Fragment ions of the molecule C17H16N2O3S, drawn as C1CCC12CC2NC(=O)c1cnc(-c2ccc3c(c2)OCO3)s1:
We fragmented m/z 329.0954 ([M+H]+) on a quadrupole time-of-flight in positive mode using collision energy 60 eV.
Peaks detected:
strong (>30%): 148.022
medium (5-30%): 104.050 121.011 122.008 147.032 148.039 165.001 176.017 206.028
weak (<5%): 77.039 147.014 191.028
